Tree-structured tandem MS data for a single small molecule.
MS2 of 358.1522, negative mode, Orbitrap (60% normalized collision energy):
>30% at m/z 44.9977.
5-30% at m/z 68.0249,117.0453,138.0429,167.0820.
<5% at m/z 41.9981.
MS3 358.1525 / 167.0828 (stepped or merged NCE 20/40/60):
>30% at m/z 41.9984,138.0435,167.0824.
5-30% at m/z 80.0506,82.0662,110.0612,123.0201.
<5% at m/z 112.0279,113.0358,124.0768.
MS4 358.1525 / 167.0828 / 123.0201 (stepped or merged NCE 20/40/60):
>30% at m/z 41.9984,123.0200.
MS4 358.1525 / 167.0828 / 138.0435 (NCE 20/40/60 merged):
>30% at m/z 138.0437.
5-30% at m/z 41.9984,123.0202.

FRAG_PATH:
C17H20N5O4-, minus C9H9N3O2 gives C8H11N2O2-, minus C3H8 gives C5H3N2O2-
C17H20N5O4-, minus C9H9N3O2 gives C8H11N2O2-, minus C2H5 gives C6H6N2O2-
{"adduct": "[M+HCOO]-", "formula": "C16H19N5O2", "smiles": "CNC(=O)C1CCCCN1C(=O)c1ccc(-n2cnnc2)cc1"}
